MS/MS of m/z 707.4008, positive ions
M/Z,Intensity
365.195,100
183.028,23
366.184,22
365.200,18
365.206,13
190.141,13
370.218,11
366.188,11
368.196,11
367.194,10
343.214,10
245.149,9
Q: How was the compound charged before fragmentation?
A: [2M+Na]+
Q: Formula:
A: C19H26N4O2
Q: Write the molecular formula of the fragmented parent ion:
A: C38H52N8NaO4+
Q: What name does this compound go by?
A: N-{4-[(butan-2-yl)carbamoyl]-2-methylphenyl}-1-(propan-2-yl)-1H-pyrazole-3-carboxamide
Q: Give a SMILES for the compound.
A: CCC(C)NC(=O)c1ccc(NC(=O)c2ccn(C(C)C)n2)c(C)c1
Q: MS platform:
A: Bruker timsTOF Pro 2
Q: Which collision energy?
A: 60 eV
Q: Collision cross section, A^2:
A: 280.7
